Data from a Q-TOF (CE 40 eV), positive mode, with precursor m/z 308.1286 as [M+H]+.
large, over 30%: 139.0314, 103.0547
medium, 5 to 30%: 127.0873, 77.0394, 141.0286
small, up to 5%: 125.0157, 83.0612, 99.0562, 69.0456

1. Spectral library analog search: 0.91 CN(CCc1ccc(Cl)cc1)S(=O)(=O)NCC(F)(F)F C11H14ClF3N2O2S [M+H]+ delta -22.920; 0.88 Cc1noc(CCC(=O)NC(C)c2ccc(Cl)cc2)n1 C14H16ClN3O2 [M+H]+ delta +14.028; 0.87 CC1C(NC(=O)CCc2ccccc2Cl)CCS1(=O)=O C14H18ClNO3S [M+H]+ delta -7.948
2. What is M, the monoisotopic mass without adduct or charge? 307.1200
3. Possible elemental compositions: C11H19ClFN5O2 (+0.6 ppm), C14H20F3NOS (-1.5 ppm), C14H18ClN5O (+4.3 ppm), C14H23F2NS2 (-8.7 ppm); 37 CHNOPSFCl formulas within 10 ppm
4. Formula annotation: C14H18ClN5O
5. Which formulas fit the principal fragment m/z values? 139.0314 C8H8Cl+; 125.0157 C7H6Cl+; 103.0547 C8H7+; 77.0394 C6H5+
6. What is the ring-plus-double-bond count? 8
7. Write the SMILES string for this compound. Clc1ccc(CCn2nnnc2N2CCCOCC2)cc1
